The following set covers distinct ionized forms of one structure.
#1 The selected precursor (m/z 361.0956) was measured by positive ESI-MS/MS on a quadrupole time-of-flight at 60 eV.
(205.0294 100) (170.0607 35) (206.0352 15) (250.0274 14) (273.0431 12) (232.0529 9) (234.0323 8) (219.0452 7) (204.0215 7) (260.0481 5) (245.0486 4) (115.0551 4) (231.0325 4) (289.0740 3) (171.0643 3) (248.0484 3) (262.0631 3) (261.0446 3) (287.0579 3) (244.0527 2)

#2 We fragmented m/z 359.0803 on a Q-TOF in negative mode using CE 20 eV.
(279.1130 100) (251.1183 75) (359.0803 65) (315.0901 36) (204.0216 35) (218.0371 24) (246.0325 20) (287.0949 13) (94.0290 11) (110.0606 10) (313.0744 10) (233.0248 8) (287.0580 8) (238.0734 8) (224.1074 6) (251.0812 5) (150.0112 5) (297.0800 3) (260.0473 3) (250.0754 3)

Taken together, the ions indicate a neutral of 360.0883 from 361.0956 as [M+H]+; 360.0876 from 359.0803 as [M-H]-.
Formula	C18H17ClN2O4
Fragments	from the [M-H]- precursor, 315.0901 C17H16ClN2O2-, 279.1130 C17H15N2O2-, 251.1183 C16H15N2O-, 218.0371 C12H9ClNO-, 204.0216 C11H7ClNO-
Smiles	C(C)(C(=O)O)N(C(=O)c1ccc(Oc2ccncc2)c(Cl)c1)C1CC1
